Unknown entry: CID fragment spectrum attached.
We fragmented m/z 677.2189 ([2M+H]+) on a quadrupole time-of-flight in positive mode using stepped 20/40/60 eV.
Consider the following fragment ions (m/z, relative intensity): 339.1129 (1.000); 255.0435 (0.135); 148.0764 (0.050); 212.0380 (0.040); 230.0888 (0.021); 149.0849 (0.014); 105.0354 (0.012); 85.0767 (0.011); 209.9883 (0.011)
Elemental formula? C14H18N4O4S
Resolved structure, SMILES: CCCc1nnc(NS(=O)(=O)c2ccc(C(=O)N(C)C)cc2)o1
